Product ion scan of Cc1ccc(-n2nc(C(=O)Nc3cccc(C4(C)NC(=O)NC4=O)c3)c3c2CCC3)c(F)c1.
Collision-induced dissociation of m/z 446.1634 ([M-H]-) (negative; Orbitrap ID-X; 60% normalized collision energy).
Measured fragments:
ProductMz RA        annotation
=============================
41.998    31        CNO-
92.051    5         C6H6N-
109.046   6         C7H6F-
148.057   3
159.057   3         C9H7N2O-
167.062   21        C11H7N2-
168.082   48
188.089   7
193.078   7         C13H9N2-
195.093   22        C13H11N2-
215.100   100       C13H12FN2-
230.058   2         C11H8N3O3-
